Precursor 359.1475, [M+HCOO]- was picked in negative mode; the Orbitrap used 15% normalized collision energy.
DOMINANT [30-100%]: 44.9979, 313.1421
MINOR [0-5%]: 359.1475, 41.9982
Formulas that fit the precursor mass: C15H18N6O2 (+0.6 ppm), C12H27FN2O2S2 (-1.6 ppm), C20H20F2O (+3.4 ppm), C14H22N2O6 (+4.8 ppm); 20 CHNOPSFCl formulas within 5 ppm. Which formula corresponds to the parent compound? C15H18N6O2. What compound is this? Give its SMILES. c1cnnn1CC1CCCN(C(=O)c2ccc(C(N)=O)cn2)C1.
